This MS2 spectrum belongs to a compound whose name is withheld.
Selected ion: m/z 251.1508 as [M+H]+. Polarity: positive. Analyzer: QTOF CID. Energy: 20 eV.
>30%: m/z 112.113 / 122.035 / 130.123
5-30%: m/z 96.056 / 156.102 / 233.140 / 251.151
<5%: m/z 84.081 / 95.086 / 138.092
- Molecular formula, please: C12H18N4O2
- Common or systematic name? 2-(2-hydroxypropan-2-yl)-N-(pyridazin-3-yl)pyrrolidine-1-carboxamide
- Connectivity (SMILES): CC(C)(O)C1CCCN1C(=O)Nc1cccnn1
